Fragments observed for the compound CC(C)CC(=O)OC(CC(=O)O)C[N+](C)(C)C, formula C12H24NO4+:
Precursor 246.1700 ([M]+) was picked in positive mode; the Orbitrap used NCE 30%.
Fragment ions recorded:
85.0282 100
60.0806 8
246.1702 8
187.0967 8
85.0646 3
57.0698 2
144.1019 2
